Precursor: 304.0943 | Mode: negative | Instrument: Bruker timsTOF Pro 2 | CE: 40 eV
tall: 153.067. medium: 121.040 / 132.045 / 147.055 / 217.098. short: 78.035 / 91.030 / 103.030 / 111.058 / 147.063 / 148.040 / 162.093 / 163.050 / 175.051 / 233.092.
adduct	[M-H]-
formula	C14H15N3O5
smiles	CC(C)N1C(=O)CC(NC(=O)c2ccc(C(=O)O)nc2)C1=O
